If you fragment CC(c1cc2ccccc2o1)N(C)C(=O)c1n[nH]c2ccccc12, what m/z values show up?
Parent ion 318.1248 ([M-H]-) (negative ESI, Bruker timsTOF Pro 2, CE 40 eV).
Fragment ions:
{"masses": [106.042, 117.047, 133.066, 155.061, 172.077, 174.092, 197.059, 212.082], "heights": [0.06, 0.33, 0.21, 0.07, 0.12, 1.00, 0.07, 0.33], "ann": ["", "C7H5N2-", "C9H9O-", "", "C11H10NO-", "C11H12NO-", "", ""]}
Collision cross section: 183.1
